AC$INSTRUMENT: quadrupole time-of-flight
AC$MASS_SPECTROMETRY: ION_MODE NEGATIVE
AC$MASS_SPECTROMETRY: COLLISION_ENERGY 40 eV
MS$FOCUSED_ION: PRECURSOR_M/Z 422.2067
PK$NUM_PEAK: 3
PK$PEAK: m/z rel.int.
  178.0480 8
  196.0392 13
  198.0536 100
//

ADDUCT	[M-H]-
FORMULA	C22H28F3N3O2
FRAGMENTS	198.0536 C10H7F3N-
SMILES	C1CC(NC(=O)c2cc3cc(C(F)(F)F)ccc3n2C)CCN1C(=O)C(CC)CC
